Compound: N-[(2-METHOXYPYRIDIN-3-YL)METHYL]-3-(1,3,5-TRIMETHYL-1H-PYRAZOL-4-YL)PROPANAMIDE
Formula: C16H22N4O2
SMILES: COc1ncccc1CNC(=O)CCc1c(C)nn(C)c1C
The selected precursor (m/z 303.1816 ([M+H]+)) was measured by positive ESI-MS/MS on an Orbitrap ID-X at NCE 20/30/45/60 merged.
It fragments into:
56.049 4 C3H6N+
65.038 4
92.049 7 C6H6N+
94.065 13 C6H8N+
108.044 4 C6H6NO+
110.060 73 C6H8NO+
111.091 3 C6H11N2+
122.060 65 C7H8NO+
123.091 97 C7H11N2+
139.086 4 C7H11N2O+
165.102 14 C9H13N2O+
303.182 100 C16H23N4O2+
